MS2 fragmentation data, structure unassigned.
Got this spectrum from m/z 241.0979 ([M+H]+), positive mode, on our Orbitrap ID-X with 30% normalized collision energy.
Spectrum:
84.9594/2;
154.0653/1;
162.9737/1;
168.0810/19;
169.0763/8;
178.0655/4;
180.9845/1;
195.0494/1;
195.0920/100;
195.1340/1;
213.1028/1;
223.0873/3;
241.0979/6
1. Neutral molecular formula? C14H12N2O2
2. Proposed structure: Nc1ccc(C=Cc2cccc(C(=O)O)n2)cc1
